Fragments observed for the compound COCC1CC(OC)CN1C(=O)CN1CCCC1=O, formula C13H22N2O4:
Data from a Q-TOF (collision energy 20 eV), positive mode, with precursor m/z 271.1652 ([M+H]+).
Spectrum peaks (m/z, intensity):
**30-100%** 98.0605, 126.0555, 146.1182
**5-30%** 114.0916, 239.1397, 271.1653
CCS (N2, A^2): 158.8
